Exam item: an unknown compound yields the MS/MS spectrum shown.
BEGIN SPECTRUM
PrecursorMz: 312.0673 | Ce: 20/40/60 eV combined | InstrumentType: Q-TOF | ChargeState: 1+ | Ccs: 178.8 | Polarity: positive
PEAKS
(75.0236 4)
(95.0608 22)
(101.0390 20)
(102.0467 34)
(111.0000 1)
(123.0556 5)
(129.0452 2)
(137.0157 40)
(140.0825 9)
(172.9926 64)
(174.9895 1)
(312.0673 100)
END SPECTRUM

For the [M+H]+ case the neutral comes to 312.0673 - 1.0073 = 311.0600 Da.
Of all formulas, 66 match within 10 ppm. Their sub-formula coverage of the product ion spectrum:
C8H12F2N5O4P +1.7 ppm, 99%
C11H14N5O2PS -1.8 ppm, 99%
C14H15Cl2N3O +2.6 ppm, 97%
C13H15ClN3O2P +3.2 ppm, 99%
Parsimony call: C14H15Cl2N3O (+2.6 ppm, RDBE 8) beats C8H12F2N5O4P, which covers the fragments equally but needs more heteroatom kinds.
Annotated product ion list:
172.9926 C8H7Cl2+, loss of C6H9N3O
140.0825 C6H10N3O+, loss of C8H6Cl2
137.0157 C8H6Cl+, loss of C6H10ClN3O
123.0556 C6H7N2O+, loss of C8H9Cl2N
102.0467 C8H6+, loss of C6H10Cl2N3O
101.0390 C8H5+, loss of C6H11Cl2N3O
95.0608 C5H7N2+, loss of C9H9Cl2NO
Structural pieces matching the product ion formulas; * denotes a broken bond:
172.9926 *C(C)c1ccc(Cl)cc1Cl
140.0825 *NC(=O)Cc1cnn(C)c1
123.0556 *C(=O)Cc1cnn(C)c1
95.0608 *Cc1cnn(C)c1
The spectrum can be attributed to N-[(1S)-1-(2,4-dichlorophenyl)ethyl]-2-(1-methyl-1H-pyrazol-4-yl)acetamide, C14H15Cl2N3O, CC(NC(=O)Cc1cnn(C)c1)c1ccc(Cl)cc1Cl.
